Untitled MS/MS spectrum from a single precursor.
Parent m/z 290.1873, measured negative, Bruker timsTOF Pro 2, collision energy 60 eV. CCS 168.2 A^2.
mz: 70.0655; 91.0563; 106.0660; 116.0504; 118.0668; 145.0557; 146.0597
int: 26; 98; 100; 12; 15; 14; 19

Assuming [M-H]-, what neutral mass results? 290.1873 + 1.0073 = 291.1946 Da.
Mass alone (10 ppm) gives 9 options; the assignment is C16H25N3O2, error -0.3 ppm, RDBE 6.
Consistent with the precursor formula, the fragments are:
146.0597 C9H8NO-, loss of C7H16N2O
118.0668 C8H8N-, loss of C8H16N2O2
116.0504 C8H6N-, loss of C8H18N2O2
106.0660 C7H8N-, loss of C9H16N2O2
91.0563 C7H7-, loss of C9H17N3O2
70.0655 C4H8N-, loss of C12H16N2O2
Output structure C(C)C(C)(C)NC(=O)CNc1cccc(C)c1C(=O)NC, formula C16H25N3O2.
